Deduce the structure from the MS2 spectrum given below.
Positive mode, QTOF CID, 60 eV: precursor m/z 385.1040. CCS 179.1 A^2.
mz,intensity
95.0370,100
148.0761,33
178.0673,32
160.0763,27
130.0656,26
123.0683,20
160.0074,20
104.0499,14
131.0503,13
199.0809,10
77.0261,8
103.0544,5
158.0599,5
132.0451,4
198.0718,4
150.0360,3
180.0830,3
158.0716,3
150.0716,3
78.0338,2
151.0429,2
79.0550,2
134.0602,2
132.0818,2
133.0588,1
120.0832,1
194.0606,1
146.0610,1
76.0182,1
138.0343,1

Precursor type [M+H]+; M(neutral) = 385.1040 - 1.0073 = 384.0967 Da.
Taking C17H18F2N2O4S from the 173 candidates at 10 ppm (+3.1 ppm error, RDBE 9).
Assign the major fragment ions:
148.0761 C9H10NO+, loss of C8H9F2NO3S
130.0656 C9H8N+, loss of C8H11F2NO4S
123.0683 C7H9NO+, loss of C10H10F2NO3S
104.0499 C7H6N+, loss of C10H13F2NO4S
103.0544 C8H7+, loss of C9H12F2N2O4S
95.0370 C5H5NO+, loss of C12H14F2NO3S
77.0261 C5H3N+, loss of C12H16F2NO4S
The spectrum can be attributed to 8-(difluoromethoxy)-1-[(6-ethoxypyridin-3-yl)sulfonyl]-1,2,3,4-tetrahydroquinoline, C17H18F2N2O4S, CCOc1ccc(S(=O)(=O)N2CCCc3cccc(OC(F)F)c32)cn1.
